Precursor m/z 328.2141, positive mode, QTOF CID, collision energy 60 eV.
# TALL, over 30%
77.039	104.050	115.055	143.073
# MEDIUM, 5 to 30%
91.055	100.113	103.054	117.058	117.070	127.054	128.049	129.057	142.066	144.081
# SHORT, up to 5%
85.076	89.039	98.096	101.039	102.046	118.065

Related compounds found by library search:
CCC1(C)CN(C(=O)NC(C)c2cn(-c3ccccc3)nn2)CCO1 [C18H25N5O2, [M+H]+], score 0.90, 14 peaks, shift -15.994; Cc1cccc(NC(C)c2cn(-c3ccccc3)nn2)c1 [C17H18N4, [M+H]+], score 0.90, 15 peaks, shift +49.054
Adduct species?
[M+H]+
Proposed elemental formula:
C18H25N5O
Formula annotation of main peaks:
100.113 C6H14N+, 77.039 C6H5+
Inferred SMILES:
CC(NCC(=O)N1CCCCCC1)c1cn(-c2ccccc2)nn1
